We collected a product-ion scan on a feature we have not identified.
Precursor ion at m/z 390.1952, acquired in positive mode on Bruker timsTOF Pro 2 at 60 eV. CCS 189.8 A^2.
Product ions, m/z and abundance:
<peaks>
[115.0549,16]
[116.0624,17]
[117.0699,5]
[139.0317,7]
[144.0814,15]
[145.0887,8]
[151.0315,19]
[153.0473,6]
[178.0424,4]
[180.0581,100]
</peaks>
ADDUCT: [M+H]+
FORMULA: C21H28ClN3O2
SMILES: N1(CC(=O)N2CCC(C(=O)N3CCCC3)CC2)CCc2c(Cl)cccc2C1
